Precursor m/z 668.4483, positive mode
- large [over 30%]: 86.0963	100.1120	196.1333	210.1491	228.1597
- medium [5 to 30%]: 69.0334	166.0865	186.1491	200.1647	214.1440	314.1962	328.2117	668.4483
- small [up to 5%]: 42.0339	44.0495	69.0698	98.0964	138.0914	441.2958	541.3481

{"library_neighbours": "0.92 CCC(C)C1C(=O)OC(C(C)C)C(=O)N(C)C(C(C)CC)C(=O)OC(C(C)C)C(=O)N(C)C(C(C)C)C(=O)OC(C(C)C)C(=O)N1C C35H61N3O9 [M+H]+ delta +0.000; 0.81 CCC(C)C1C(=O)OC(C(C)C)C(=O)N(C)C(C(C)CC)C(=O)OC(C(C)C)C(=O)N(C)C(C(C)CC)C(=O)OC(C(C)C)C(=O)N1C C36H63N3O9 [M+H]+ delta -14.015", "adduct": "[M+H]+", "formula": "C35H61N3O9", "rdbe": "7", "class": "Peptidomimetics / Depsipeptides", "smiles": "CCC(C)C1C(=O)OC(C(C)C)C(=O)N(C)C(C(C)C)C(=O)OC(C(C)C)C(=O)N(C)C(C(C)C)C(=O)OC(CC(C)C)C(=O)N1C", "instrument": "Orbitrap ID-X, MSn scans merged into one pseudo-MS2", "collision_energy": "NCE 20/30/40/60 merged"}
